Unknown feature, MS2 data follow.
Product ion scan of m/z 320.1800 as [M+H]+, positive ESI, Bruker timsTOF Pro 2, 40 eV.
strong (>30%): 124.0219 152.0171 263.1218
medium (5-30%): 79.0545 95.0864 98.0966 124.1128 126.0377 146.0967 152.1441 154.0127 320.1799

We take [M+H]+, so the intact neutral weighs 320.1800 - 1.0073 = 319.1727 Da.
25 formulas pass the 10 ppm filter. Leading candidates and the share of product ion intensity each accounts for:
C12H20F3N7 -1.6 ppm, 80%
C17H25N3OS +2.8 ppm, 98%
C14H23F2N3O3 +6.2 ppm, 50%
C10H22FN9S +7.6 ppm, 58%
C8H24F2N7O2P +9.4 ppm, 40%
Evidence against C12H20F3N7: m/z 124.0219 is matched only by C6H6NS+ from C17H25N3OS.
With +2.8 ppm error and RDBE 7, C17H25N3OS fits the fragments better than the alternatives.
Subformula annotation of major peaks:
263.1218 C14H19N2OS+, loss of C3H7N
152.0171 C7H6NOS+, loss of C10H20N2
126.0377 C6H8NS+, loss of C11H18N2O
124.1128 C8H14N+, loss of C9H12N2OS
124.0219 C6H6NS+, loss of C11H20N2O
98.0966 C6H12N+, loss of C11H14N2OS
79.0545 C6H7+, loss of C11H19N3OS
Substructure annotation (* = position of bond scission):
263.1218 *CCC(*)C1CCCN1C(=O)c1cnc(C2CC2)s1
152.0171 *C(=O)c1cnc(C2CC2)s1
126.0377 *c1cnc(C2CC2)s1
124.1128 *CC(*)C1CCCN1CC
The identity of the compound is CCN1CCCC1C1CCCN1C(=O)c1cnc(C2CC2)s1, formula C17H25N3OS.
Isomers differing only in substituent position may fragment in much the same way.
